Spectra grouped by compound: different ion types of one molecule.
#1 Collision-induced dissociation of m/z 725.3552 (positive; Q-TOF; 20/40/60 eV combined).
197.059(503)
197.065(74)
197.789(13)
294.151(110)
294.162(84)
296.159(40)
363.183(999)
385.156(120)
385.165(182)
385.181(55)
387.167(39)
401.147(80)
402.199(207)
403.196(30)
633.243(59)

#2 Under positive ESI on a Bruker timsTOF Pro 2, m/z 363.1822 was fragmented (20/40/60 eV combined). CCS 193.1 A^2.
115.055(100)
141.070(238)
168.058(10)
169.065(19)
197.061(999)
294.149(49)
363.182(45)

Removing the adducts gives 362.1740 from 725.3552 as [2M+H]+, 362.1749 from 363.1822 as [M+H]+.
- Formula: C21H22N4O2
- Which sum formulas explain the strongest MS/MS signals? from the [M+H]+ precursor, 294.149 C19H20NO2+; 197.061 C13H9O2+; 141.070 C11H9+
- Predicted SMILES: c1cccc(Oc2ccc(C(=O)N3CCCC(Cn4ccnn4)C3)cc2)c1
